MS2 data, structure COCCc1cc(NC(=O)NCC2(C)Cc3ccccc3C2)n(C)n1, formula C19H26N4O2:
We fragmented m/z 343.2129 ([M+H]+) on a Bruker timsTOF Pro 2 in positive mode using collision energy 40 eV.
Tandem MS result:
83.060 / 3%
95.061 / 3%
107.061 / 3%
109.064 / 4%
124.088 / 100%
150.067 / 71%
156.114 / 10%
182.093 / 9%
CCS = 185.9
